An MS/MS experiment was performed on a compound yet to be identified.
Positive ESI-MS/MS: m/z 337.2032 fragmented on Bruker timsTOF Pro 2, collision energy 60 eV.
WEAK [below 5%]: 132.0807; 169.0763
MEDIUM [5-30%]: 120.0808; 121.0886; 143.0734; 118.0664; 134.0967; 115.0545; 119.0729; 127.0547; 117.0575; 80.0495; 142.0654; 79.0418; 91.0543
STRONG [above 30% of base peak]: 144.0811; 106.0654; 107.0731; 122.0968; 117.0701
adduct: [M+H]+
formula: C20H24N4O
smiles: CC(C)(CNC(=O)NCCc1cccc2[nH]ccc12)c1ccncc1
name: 3-[2-(1H-indol-4-yl)ethyl]-1-[2-methyl-2-(pyridin-4-yl)propyl]urea
